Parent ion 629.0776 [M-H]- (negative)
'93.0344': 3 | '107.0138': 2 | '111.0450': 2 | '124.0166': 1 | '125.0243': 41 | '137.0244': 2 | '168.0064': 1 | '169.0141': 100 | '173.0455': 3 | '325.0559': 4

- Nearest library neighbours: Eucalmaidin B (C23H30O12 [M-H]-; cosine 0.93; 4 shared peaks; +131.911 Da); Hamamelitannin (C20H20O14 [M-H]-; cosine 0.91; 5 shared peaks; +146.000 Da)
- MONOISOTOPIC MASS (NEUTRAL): 630.0857
- Proposed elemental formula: C28H22O17
- Which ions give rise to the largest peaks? 325.0559 C14H13O9-; 173.0455 C7H9O5-; 169.0141 C7H5O5-; 125.0243 C6H5O3-; 93.0344 C6H5O-
- Neutral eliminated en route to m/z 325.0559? C14H8O8
- Unsaturation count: 18
- Classification: Depsides and depsidones
- Putative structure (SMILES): O=C(O)C1=CC(O)C(O)C(OC(=O)c2cc(O)c(O)c(OC(=O)c3cc(O)c(O)c(OC(=O)c4cc(O)c(O)c(O)c4)c3)c2)C1
- Instrument: Orbitrap ID-X
- Energy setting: NCE 60
